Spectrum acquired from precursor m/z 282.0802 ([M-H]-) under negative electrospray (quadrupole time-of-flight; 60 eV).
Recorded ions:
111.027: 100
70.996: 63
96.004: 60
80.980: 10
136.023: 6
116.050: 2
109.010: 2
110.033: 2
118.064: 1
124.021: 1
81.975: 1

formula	C13H17NO4S
smiles	Cc1scc(C(=O)N2CCOCC2CC(=O)O)c1C
